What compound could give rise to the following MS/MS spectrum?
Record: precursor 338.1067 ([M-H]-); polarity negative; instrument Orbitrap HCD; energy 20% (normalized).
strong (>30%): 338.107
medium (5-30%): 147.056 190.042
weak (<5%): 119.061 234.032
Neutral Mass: 339.1138
Precursor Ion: C19H17ClN3O-
Fragments: 190.042 C11H9ClN-, 147.056 C8H7N2O-, 119.061 C7H7N2-
Formula: C19H18ClN3O
Groups: amide; benzene ring; pyridine; aryl chloride
Smiles: CC(NC(=O)c1cc(-c2ccc(Cl)cc2)cn1C)c1cccnc1
Name: 4-(4-CHLOROPHENYL)-1-METHYL-N-[1-(PYRIDIN-3-YL)ETHYL]-1H-PYRROLE-2-CARBOXAMIDE
